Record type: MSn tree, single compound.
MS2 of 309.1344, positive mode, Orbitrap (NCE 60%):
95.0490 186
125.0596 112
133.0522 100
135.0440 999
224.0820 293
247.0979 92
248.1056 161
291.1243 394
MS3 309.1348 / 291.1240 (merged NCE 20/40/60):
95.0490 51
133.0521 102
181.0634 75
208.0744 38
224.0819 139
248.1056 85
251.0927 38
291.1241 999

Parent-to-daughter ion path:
C17H17N4O2+, minus H2O gives C17H15N4O+
Adduct	[M+H]+
Formula	C17H16N4O2
Smiles	c1cc(C(=O)Nc2cccn3nc(C4CC4)nc23)ccc1OC
Name	N-{2-CYCLOPROPYL-[1,2,4]TRIAZOLO[1,5-A]PYRIDIN-8-YL}-4-METHOXYBENZAMIDE
